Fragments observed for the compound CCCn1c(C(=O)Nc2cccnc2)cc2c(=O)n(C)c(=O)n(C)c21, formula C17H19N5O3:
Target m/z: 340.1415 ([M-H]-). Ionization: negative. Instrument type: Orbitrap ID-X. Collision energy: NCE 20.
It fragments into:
{178.0614, 19} C8H8N3O2-
{298.0936, 13} C14H12N5O3-
{340.1405, 100} C17H18N5O3-
